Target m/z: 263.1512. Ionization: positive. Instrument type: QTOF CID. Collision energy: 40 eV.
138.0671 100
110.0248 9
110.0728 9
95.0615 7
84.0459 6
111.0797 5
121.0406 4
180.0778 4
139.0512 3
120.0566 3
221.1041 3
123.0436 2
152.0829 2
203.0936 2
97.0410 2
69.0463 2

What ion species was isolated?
[M+H]+
Neutral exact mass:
262.1430
Empirical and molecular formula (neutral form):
C13H18N4O2
Identify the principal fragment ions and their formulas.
138.0671 C6H8N3O+; 110.0728 C5H8N3+; 110.0248 C5H4NO2+
Tentative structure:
c1c(C(=O)Nc2c(C)nn(C(C)C)c2C)noc1C
